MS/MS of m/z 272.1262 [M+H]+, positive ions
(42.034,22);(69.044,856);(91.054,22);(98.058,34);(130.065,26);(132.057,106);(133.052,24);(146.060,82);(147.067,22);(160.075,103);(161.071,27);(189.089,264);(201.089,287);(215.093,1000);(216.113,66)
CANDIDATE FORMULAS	C9H22NO6P (+1.7 ppm), C12H13N7O (+2.8 ppm), C10H18N5O2P (-3.3 ppm), C8H21N3O5S (-4.7 ppm); 12 CHNOPSFCl formulas within 5 ppm
FORMULA	C12H13N7O
FRAGMENTS	98.058 C3H6N4+
SMILES	COc1ccccc1-c1cn(Cc2nnnn2C)nn1
INSTRUMENT	Orbitrap ID-X
COLLISION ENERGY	NCE 30%
